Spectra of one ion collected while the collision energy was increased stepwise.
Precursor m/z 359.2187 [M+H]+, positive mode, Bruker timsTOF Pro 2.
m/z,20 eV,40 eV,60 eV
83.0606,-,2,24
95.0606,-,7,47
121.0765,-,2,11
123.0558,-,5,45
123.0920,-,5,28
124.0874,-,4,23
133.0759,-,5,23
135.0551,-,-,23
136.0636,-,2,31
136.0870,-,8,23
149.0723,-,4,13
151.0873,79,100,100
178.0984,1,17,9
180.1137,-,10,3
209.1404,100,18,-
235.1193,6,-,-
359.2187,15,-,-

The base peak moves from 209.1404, C10H17N4O+, at the lowest energy to 151.0873, C8H11N2O+, at the highest.
1. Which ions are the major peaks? 209.1404 C10H17N4O+; 180.1137 C9H14N3O+; 178.0984 C9H12N3O+; 151.0873 C8H11N2O+; 149.0723 C8H9N2O+; 136.0870 C7H10N3+; 135.0551 C7H7N2O+; 133.0759 C8H9N2+
2. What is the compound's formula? C18H26N6O2
3. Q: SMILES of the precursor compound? CNC(=O)C1CN(C(=O)c2c(C)n[nH]c2C(C)C)CC1c1cnn(C)c1
